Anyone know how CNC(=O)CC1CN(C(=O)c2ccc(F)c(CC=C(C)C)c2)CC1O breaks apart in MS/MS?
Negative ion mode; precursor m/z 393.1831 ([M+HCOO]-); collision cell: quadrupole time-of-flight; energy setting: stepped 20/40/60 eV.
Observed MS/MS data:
   Ion m/z        int        Ion
   163.092       0.09   C11H12F-
   206.099       0.03 C12H13FNO-
   248.108       0.10
   272.146       0.22 C17H19FNO-
   329.167       0.16 C19H22FN2O2-
   347.178       1.00 C19H24FN2O3-
Ion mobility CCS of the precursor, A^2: 196.7
